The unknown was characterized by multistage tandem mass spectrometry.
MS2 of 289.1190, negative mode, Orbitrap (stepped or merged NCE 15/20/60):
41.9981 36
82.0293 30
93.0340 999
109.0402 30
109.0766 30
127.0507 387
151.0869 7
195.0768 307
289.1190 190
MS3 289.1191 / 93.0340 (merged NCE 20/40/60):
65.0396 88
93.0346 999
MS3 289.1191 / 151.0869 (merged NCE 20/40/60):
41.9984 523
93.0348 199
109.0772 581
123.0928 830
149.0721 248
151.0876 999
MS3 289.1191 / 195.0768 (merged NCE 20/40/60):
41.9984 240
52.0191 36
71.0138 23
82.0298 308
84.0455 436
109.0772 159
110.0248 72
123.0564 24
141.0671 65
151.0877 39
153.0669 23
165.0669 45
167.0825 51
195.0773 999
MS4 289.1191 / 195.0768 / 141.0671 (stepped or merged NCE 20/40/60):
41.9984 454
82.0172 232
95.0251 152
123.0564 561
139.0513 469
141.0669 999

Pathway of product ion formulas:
C15H17N2O4-, minus C9H12N2O3 gives C6H5O-
C15H17N2O4-, minus C7H6O3 gives C8H11N2O-
C15H17N2O4-, minus C6H6O gives C9H11N2O3-, minus C3H2O gives C6H9N2O2-
{"adduct": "[M-H]-", "formula": "C15H18N2O4", "smiles": "O=C1CCC(NC(=O)CCCOc2ccccc2)C(=O)N1"}
